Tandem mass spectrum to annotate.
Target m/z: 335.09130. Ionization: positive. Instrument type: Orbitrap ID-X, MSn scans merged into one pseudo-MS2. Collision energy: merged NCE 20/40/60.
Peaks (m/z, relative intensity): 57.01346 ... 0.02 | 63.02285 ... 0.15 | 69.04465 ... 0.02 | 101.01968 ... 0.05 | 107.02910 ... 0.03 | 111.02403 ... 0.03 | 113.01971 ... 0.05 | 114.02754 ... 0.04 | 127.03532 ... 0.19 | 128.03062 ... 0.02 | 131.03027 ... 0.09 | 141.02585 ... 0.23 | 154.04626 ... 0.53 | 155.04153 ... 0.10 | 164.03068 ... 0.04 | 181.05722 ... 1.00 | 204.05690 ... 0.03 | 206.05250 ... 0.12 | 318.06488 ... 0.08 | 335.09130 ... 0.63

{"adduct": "[M+H]+", "neutral_mass": "334.0842", "precursor_ion": "C16H11F4N4+", "fragments": "318.06488 C16H8F4N3+, 206.05250 C10H6F2N3+, 113.01971 C6H3F2+", "neutral_losses": "H3N (ammonia) to 318.06488", "formula": "C16H10F4N4", "rdbe": "12", "smiles": "Fc1cc(F)cc(Nc2ccnc(Nc3cc(F)cc(F)c3)n2)c1"}
